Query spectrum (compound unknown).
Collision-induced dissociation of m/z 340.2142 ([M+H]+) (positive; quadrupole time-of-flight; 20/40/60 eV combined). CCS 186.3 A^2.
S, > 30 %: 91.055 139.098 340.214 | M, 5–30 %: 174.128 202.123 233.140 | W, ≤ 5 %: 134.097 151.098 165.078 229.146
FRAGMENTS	233.140 C12H17N4O+; 202.123 C13H16NO+; 174.128 C12H16N+; 139.098 C6H11N4+; 91.055 C7H7+
FORMULA	C19H25N5O
SMILES	Cc1nnc(NC(=O)C2CCCN(Cc3ccccc3)C2)n1C1CC1
NAME	1-benzyl-N-(4-cyclopropyl-5-methyl-4H-1,2,4-triazol-3-yl)piperidine-3-carboxamide
